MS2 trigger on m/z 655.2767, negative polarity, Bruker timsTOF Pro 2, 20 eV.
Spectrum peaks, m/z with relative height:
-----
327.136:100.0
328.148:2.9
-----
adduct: [2M-H]-
neutral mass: 328.1423
formula: C18H20N2O4
precursor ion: C36H39N4O8-
fragments: 327.136 C18H19N2O4-
